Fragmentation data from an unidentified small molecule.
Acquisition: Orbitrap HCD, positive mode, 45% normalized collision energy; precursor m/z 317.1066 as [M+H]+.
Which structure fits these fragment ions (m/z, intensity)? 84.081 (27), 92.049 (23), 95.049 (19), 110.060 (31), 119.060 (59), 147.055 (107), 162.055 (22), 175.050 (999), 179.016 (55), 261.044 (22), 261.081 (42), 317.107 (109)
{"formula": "C15H16N4O2S", "smiles": "CCCCc1nnc2sc(-c3ccc4c(c3)OCCO4)nn12"}
